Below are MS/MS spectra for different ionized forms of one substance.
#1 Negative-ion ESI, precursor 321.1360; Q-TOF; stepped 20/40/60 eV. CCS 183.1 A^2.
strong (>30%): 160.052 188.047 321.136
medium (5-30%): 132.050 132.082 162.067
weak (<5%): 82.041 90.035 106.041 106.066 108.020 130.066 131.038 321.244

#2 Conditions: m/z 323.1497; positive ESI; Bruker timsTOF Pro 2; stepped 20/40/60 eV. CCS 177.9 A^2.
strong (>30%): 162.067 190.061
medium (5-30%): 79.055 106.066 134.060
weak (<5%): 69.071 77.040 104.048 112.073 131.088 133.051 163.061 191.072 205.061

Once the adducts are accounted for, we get 322.1433 from 321.1360 as [M-H]-, 322.1424 from 323.1497 as [M+H]+.
FORMULA: C18H18N4O2
FRAGMENTS: from the [M+H]+ precursor, 190.061 C9H8N3O2+, 162.067 C8H8N3O+, 134.060 C8H8NO+, 106.066 C7H8N+
SMILES: Cc1[nH]c2ccnn2c(=O)c1CC(=O)Nc1ccc2c(c1)CCC2
